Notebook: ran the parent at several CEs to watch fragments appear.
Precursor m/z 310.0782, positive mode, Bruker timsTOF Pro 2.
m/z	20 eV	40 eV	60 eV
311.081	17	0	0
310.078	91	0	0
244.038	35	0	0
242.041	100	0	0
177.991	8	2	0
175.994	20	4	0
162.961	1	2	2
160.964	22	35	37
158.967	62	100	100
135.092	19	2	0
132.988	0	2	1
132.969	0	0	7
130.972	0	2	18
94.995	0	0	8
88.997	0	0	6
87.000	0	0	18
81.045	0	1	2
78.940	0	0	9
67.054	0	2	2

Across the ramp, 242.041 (C11H13ClNOS+) is the base peak at the low end and 158.967 (C6H4ClOS+) at the high end.
Which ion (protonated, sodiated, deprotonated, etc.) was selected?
[M+H]+
What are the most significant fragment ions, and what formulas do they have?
242.041 C11H13ClNOS+; 175.994 C6H7ClNOS+; 158.967 C6H4ClOS+; 135.092 C8H11N2+; 130.972 C5H4ClS+
What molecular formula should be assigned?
C14H16ClN3OS
Translate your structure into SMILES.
Cc1csc(C(=O)NC2CC(Cn3cccn3)C2)c1Cl
What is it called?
3-chloro-4-methyl-N-[(1s,3s)-3-[(1H-pyrazol-1-yl)methyl]cyclobutyl]thiophene-2-carboxamide
